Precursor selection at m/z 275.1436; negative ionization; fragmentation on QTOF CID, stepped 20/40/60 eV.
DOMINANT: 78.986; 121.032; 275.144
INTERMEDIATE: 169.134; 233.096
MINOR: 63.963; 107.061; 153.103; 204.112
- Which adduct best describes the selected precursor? [M-H]-
- Elemental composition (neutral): C12H24N2O3S
- Present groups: amide, sulfone, secondary amine, piperidine
- Name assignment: N-[(3-methylpiperidin-2-yl)methyl]-2-(propane-2-sulfonyl)acetamide
- Tentative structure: C(C(=O)NCC1NCCCC1C)S(=O)(=O)C(C)C
